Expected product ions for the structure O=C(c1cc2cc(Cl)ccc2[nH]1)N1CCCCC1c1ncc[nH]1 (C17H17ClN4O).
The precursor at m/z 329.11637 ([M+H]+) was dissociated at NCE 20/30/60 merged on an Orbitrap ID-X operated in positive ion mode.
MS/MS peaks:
30-100%	69.04466 [C3H5N2+],84.08070 [C5H10N+],135.09172 [C8H11N2+],152.11810 [C8H14N3+],178.00570 [C9H5ClNO+],329.11600 [C17H18ClN4O+]
5-30%	83.06029 [C4H7N2+],178.09752 [C9H12N3O+]
